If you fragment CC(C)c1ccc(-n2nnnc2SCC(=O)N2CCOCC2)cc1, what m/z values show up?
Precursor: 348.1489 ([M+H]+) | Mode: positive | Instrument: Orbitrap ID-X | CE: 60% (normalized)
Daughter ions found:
- 44.0493 (4) C2H6N+
- 56.0492 (11) C3H6N+
- 59.9899 (10) CH2NS+
- 61.0104 (7)
- 70.0284 (12) C3H4NO+
- 84.0440 (2) C4H6NO+
- 86.0597 (11) C4H8NO+
- 88.0212 (17) C3H6NS+
- 88.0754 (4) C4H10NO+
- 89.0052 (5)
- 90.0369 (12) C3H8NS+
- 100.0754 (7) C5H10NO+
- 114.0547 (12) C5H8NO2+
- 118.0318 (100) C4H8NOS+
- 119.0601 (7)
- 128.0703 (2) C6H10NO2+
- 132.0475 (4) C5H10NOS+
- 160.0426 (6) C6H10NO2S+
- 163.0324 (16)
- 191.0274 (3)
